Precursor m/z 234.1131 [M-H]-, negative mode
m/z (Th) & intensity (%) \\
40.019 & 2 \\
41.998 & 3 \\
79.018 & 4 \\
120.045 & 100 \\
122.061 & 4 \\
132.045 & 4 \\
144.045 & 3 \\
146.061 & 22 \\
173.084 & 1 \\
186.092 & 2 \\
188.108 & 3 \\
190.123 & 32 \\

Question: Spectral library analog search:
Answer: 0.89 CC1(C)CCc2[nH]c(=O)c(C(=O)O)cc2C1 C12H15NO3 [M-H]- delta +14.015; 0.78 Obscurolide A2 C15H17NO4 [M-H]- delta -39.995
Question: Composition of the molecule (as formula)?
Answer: C13H17NO3
Question: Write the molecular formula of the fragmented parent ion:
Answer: C13H16NO3-
Question: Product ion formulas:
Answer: 190.123 C12H16NO-; 146.061 C9H8NO-; 132.045 C8H6NO-; 122.061 C7H8NO-; 120.045 C7H6NO-
Question: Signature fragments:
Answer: 41.998 = cyanate
Question: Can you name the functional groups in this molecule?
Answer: carboxylic acid, pyridine
Question: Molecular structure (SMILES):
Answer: CC(C)C1CCc2[nH]c(=O)c(C(=O)O)cc2C1
Question: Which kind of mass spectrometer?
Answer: Orbitrap ID-X
Question: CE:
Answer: 60% (normalized)
